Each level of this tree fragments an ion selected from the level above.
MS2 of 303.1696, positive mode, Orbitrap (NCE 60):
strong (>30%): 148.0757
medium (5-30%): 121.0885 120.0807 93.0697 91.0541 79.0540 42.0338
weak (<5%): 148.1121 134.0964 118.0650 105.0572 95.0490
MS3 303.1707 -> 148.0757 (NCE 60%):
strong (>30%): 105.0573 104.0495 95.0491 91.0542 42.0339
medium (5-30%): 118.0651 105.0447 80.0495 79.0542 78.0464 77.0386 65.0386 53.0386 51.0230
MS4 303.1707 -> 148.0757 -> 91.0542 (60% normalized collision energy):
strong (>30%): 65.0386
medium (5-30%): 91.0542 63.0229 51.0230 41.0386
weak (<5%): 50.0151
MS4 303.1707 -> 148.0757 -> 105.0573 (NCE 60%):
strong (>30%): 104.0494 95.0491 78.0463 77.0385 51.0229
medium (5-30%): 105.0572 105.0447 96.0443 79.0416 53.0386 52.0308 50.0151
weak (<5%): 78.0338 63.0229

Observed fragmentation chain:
C17H23N2O3+ -(C8H13NO2)-> C9H10NO+ -(C2H3NO)-> C7H7+
C17H23N2O3+ -(C8H13NO2)-> C9H10NO+ -(C2H3O)-> C7H7N+
Ion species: [M+H]+. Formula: C17H22N2O3. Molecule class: Organooxygen compounds / Carbonyl compounds. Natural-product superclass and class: Polyketides > Linear polyketides > Open-chain polyketides. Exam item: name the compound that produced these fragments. trichostatin A. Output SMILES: CC(C=CC(=O)NO)=CC(C)C(=O)c1ccc(N(C)C)cc1. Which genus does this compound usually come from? Streptomyces.
